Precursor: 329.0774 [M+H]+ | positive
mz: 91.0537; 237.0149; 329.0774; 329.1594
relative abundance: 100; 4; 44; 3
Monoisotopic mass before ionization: 328.0704
Formula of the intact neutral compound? C17H16N2OS2
Precursor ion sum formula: C17H17N2OS2+
Do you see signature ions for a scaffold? 91.0537 = benzyl/tropylium
2D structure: O=c1[nH]c(SCc2ccccc2)nc2sc3c(c12)CCCC3
MS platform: Orbitrap ID-X
Which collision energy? NCE 20
